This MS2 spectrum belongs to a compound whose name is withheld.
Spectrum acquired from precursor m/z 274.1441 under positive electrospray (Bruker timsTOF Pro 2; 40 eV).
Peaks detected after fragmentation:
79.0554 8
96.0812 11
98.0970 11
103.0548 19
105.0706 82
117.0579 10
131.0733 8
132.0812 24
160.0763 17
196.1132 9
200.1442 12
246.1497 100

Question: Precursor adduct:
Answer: [M+H]+
Question: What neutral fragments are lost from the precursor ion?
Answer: CO (carbon monoxide) to 246.1497
Question: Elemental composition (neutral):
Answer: C16H19NO3
Question: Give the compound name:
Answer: rac-(3R,4R)-1-{bicyclo[4.2.0]octa-1,3,5-triene-7-carbonyl}-3,4-dimethylpyrrolidine-3-carboxylic acid
Question: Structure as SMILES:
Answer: CC1CN(C(=O)C2Cc3ccccc32)CC1(C)C(=O)O
